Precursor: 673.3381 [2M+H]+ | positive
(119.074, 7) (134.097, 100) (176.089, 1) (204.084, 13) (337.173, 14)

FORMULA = C18H22F2N2O2
SMILES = FC(F)CC1CN(C(=O)C2CC(=O)N(c3ccccc3CC)C2)C1
INSTRUMENT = Bruker timsTOF Pro 2
COLLISION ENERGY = 60 eV
CCS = 257.7
